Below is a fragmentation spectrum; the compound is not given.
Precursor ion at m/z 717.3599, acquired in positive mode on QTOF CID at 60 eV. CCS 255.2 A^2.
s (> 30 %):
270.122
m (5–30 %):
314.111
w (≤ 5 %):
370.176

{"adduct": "[2M+Na]+", "neutral_mass": "347.1845", "precursor_ion": "C36H50N6NaO8+", "formula": "C18H25N3O4", "rdbe": "8", "smiles": "CC(C)(C)OC(=O)NCCNC(=O)C1CC(=O)N(c2ccccc2)C1"}
